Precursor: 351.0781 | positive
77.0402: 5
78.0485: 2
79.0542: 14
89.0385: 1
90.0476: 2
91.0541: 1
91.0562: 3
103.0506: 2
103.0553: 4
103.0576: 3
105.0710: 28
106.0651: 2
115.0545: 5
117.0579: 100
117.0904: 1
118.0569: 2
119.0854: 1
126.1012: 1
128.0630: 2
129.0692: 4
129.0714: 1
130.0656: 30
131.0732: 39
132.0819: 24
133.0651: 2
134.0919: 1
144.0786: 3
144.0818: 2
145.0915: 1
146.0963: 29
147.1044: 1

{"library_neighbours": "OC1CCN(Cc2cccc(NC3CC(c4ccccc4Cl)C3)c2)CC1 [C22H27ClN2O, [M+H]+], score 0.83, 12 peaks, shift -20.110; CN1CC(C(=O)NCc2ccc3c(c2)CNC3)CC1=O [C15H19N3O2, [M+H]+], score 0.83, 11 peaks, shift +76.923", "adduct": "[M+Na]+", "neutral_mass": "328.0882", "formula": "C17H16N2O3S", "diagnostic_ions": "77.0402 = phenyl", "groups": "aniline nitrogen; sulfonamide; benzene ring", "smiles": "Cc1ccc2c(c1)CCN2S(=O)(=O)Cc1noc2ccccc12", "instrument": "Bruker timsTOF Pro 2", "collision_energy": "60 eV", "ccs": "185.9"}
